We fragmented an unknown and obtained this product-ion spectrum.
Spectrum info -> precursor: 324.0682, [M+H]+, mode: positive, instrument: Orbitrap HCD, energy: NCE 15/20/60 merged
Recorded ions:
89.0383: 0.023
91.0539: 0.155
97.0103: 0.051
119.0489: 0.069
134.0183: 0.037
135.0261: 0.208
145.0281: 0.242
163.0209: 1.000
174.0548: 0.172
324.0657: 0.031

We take [M+H]+, so the intact neutral weighs 324.0682 - 1.0073 = 323.0609 Da.
37 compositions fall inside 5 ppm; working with C18H13NO3S (-2.1 ppm; RDBE 13).
Major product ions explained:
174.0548 C10H8NO2+, loss of C8H6OS
163.0209 C9H7OS+, loss of C9H7NO2
145.0281 C9H5O2+, loss of C9H9NOS
135.0261 C8H7S+, loss of C10H7NO3
119.0489 C8H7O+, loss of C10H7NO2S
97.0103 C5H5S+, loss of C13H9NO3
91.0539 C7H7+, loss of C11H7NO3S
Taken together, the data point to O=C(NCc1cc(-c2ccco2)cs1)c1cc2ccccc2o1 (C18H13NO3S).
